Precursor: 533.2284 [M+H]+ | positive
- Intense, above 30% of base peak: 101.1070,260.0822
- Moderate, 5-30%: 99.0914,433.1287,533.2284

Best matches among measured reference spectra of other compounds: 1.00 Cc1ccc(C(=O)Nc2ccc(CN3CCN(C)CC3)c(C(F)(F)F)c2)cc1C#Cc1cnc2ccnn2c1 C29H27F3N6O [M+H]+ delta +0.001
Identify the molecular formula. C29H27F3N6O
Which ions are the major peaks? 260.0822 C16H10N3O+, 101.1070 C5H13N2+, 99.0914 C5H11N2+
Functional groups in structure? amide; tertiary amine; benzene ring; pyridine; piperazine; pyrazole; trifluoromethyl
Structure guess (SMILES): Cc1ccc(C(=O)Nc2ccc(CN3CCN(C)CC3)c(C(F)(F)F)c2)cc1C#Cc1cnc2[nH]ncc2c1
Instrument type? Orbitrap ID-X
Which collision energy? NCE 20%
